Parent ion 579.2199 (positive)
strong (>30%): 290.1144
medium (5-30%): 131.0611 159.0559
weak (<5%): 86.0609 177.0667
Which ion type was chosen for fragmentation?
[2M+H]+
Monoisotopic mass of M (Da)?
289.1063
Candidate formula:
C14H15N3O4
Assign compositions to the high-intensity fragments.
290.1144 C14H16N3O4+, 159.0559 C9H7N2O+, 131.0611 C8H7N2+, 86.0609 C4H8NO+
Structural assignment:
O=C(O)C1CN(C(=O)Cc2n[nH]c3ccccc23)CCO1
Instrument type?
Bruker timsTOF Pro 2
Collision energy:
20/40/60 eV combined
CCS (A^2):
218.9
